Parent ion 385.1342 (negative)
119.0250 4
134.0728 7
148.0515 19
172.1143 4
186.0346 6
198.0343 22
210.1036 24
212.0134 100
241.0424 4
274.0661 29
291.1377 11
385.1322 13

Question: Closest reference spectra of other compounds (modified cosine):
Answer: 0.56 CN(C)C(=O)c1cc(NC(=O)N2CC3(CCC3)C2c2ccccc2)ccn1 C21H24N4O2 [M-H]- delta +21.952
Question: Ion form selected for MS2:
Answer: [M-H]-
Question: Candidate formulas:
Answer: C19H22N4O3S (+0.6 ppm), C17H24F2N4S2 (+1.1 ppm), C10H23ClN8O6 (-3.7 ppm), C12H27N4O6PS (+6.7 ppm), C22H24FO3P (-8.4 ppm); 120 CHNOPSFCl formulas within 10 ppm
Question: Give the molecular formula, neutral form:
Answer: C19H22N4O3S
Question: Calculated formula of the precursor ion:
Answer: C19H21N4O3S-
Question: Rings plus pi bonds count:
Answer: 11
Question: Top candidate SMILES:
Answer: CNS(=O)(=O)c1ccc(NC(=O)N2CC3(CCC3)C2c2ccccc2)nc1
Question: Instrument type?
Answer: Bruker timsTOF Pro 2
Question: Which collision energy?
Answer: 40 eV
Question: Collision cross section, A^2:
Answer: 276.4
